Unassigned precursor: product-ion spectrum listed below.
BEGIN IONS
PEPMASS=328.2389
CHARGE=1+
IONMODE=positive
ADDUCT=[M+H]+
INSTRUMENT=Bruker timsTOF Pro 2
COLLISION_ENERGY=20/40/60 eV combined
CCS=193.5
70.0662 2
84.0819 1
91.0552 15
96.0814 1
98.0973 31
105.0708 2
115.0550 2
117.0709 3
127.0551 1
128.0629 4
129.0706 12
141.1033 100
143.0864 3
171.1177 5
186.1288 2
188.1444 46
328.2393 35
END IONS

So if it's [M+H]+, the molecule itself is 328.2389 - 1.0073 = 327.2316 Da.
Mass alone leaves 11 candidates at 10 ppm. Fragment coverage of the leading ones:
C20H29N3O +1.7 ppm, 98%
C17H30FN3O2 -1.8 ppm, 66%
C17H33N3OS -8.6 ppm, 64%
Since C20H29N3O explains more fragment intensity than any rival, it was chosen (+1.7 ppm, RDBE 8).
Identify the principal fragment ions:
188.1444 C13H18N+, loss of C7H12N2O
141.1033 C7H13N2O+, loss of C13H17N
129.0706 C10H9+, loss of C10H21N3O
98.0973 C6H12N+, loss of C14H18N2O
91.0552 C7H7+, loss of C13H23N3O; benzyl/tropylium
Verdict: (1R,3R,5S)-N-(1-methylpiperidin-3-yl)-3-phenyl-8-azabicyclo[3.2.1]octane-8-carboxamide, formula C20H29N3O, SMILES CN1CCCC(NC(=O)N2C3CCC2CC(c2ccccc2)C3)C1.
